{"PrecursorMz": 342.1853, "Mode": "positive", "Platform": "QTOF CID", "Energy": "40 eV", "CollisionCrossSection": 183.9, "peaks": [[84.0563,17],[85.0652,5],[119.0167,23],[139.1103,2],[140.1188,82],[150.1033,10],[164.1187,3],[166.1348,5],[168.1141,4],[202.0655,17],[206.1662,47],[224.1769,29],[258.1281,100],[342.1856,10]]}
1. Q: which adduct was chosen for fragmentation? [M+H]+
2. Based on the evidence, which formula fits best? C16H27N3O3S
3. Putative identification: N-[3-tert-butyl-1-(1,1-dioxo-1lambda6-thiolan-3-yl)-1H-pyrazol-5-yl]-3-methylbutanamide
4. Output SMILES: CC(C)CC(=O)Nc1cc(C(C)(C)C)nn1C1CCS(=O)(=O)C1
